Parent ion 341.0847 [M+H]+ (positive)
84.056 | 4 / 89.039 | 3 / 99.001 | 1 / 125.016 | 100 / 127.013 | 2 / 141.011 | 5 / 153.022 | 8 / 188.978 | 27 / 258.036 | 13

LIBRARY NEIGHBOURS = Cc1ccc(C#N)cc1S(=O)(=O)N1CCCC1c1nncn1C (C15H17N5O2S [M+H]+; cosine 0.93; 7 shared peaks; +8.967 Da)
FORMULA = C14H17ClN4O2S
DIAGNOSTIC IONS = 125.016 = chlorobenzyl
SMILES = Cc1cccc(Cl)c1S(=O)(=O)N1CCCC1c1nncn1C
INSTRUMENT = Bruker timsTOF Pro 2
COLLISION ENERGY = 40 eV
CCS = 169.5
